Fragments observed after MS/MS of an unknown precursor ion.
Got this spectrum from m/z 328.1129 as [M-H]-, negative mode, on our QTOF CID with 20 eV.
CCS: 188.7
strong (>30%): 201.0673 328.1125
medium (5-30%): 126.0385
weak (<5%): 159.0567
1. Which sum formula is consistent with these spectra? C17H19N3O2S
2. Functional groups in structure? amide, lactam, benzene ring, thiazole
3. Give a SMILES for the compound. CC(C)c1ncc(C(=O)Nc2ccc3c(c2)CCCC(=O)N3)s1
